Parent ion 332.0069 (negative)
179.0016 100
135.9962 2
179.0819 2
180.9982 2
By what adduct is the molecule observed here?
[M-H]-
Which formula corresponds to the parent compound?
C15H9ClFN3OS
Identify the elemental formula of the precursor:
C15H8ClFN3OS-
Elucidated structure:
c1cc(F)ccc1-c1nsc(NC(=O)c2cccc(Cl)c2)n1
Which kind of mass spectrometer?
Bruker timsTOF Pro 2
Collision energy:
40 eV
CCS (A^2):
173.9
